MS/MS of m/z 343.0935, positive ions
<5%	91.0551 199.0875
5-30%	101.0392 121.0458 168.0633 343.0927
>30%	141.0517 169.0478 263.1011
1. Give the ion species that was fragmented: [M+H]+
2. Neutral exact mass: 342.0850
3. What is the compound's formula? C15H16F2N2O3S
4. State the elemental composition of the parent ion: C15H17F2N2O3S+
5. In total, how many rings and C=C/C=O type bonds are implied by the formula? 8
6. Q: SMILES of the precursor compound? CC(F)(F)c1ccc(-c2nc(C3(S(C)(=O)=O)CCC3)no2)cc1
7. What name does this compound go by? 5-[4-(1,1-difluoroethyl)phenyl]-3-(1-methanesulfonylcyclobutyl)-1,2,4-oxadiazole
8. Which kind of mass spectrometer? Bruker timsTOF Pro 2
9. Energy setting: 20/40/60 eV combined
